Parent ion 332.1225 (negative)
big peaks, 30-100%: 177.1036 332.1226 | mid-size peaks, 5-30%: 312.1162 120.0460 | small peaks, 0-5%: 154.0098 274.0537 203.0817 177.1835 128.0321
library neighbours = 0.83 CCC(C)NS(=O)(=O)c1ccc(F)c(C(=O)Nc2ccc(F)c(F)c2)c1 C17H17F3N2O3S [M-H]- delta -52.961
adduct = [M-H]-
formula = C17H17F2N3O2
rdbe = 10
smiles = O=C(Nc1ccc(F)cc1F)N1CCN(c2cccc(O)c2)CC1
name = N-(2,4-difluorophenyl)-4-(3-hydroxyphenyl)piperazine-1-carboxamide
instrument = Bruker timsTOF Pro 2
collision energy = 20 eV
ccs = 181.9
